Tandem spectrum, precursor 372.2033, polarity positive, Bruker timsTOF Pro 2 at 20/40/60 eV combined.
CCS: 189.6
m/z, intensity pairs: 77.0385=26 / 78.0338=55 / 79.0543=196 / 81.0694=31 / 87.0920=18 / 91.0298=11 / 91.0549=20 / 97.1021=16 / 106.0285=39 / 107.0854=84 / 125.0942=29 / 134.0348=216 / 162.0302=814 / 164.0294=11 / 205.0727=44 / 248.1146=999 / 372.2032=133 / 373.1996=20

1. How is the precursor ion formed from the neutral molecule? [M+H]+
2. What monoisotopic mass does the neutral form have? 371.1957
3. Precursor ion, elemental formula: C19H26N5O3+
4. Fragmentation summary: 248.1146 C11H14N5O2+; 162.0302 C7H4N3O2+; 134.0348 C6H4N3O+
5. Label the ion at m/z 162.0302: C7H4N3O2+
6. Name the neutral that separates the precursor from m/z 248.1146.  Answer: C8H12O
7. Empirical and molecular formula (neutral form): C19H25N5O3
8. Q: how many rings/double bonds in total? 10
9. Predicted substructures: amide, pyridine, piperazine
10. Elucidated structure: O=C(CCC1CCCC1)N1CCN(C(=O)c2ccc3n[nH]c(=O)n3c2)CC1
